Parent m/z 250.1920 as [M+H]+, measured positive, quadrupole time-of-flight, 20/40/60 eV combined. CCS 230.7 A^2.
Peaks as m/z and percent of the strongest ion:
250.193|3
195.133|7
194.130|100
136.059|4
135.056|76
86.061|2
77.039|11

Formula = C14H23N3O
Smiles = C1(c2cc(C(=O)N(C)CC)n(C(C)(C)C)n2)CC1
Name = 1-tert-butyl-3-cyclopropyl-N-ethyl-N-methyl-1H-pyrazole-5-carboxamide
